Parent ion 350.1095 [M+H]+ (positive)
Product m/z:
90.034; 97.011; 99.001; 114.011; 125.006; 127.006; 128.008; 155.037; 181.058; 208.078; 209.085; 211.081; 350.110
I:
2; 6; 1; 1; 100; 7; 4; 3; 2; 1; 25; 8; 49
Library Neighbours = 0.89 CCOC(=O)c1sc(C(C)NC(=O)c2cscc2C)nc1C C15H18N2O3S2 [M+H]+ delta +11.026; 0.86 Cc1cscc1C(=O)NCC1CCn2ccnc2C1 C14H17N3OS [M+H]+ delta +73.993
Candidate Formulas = C10H19F4N5S2 (+1.2 ppm), C17H20ClN3OS (+1.9 ppm), C10H21ClFN3O7 (-8.5 ppm); 84 CHNOPSFCl formulas within 10 ppm
Formula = C17H20ClN3OS
Smiles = Cc1ccc(C(=O)NC2CCN(Cc3ccncc3Cl)CC2)s1
Instrument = Bruker timsTOF Pro 2
Collision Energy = stepped 20/40/60 eV
Ccs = 181.3
